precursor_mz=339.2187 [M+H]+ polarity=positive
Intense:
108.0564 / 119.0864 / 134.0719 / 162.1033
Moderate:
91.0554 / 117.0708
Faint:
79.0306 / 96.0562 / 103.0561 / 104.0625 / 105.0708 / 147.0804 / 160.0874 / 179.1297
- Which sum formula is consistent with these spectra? C20H26N4O
- Main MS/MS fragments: 162.1033 C9H12N3+, 134.0719 C7H8N3+, 119.0864 C9H11+, 108.0564 C5H6N3+, 91.0554 C7H7+
- SMILES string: Cc1ccccc1C(C)CC(=O)NC1CCN(c2ncccn2)CC1
- MS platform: Bruker timsTOF Pro 2
- Which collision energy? 40 eV
- CCS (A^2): 173.6
